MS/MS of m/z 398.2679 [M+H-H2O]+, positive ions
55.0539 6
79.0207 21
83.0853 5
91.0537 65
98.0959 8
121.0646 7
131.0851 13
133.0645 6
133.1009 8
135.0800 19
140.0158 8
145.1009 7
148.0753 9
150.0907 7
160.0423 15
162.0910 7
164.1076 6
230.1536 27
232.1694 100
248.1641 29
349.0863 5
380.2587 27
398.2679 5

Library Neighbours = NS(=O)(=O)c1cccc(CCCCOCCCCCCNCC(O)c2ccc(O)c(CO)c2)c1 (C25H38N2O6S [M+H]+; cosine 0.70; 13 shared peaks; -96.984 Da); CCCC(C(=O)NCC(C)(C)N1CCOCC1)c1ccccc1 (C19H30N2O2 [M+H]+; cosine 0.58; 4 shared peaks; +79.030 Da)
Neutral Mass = 415.2723
Formula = C25H37NO4
Precursor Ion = C25H36NO3+
Diagnostic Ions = 91.0537 = benzyl/tropylium
Class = Benzene and substituted derivatives / Benzyl alcohols
Name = salmeterol
Smiles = OCc1cc(C(O)CNCCCCCCOCCCCc2ccccc2)ccc1O
Instrument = Orbitrap ID-X
Collision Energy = 30% (normalized)
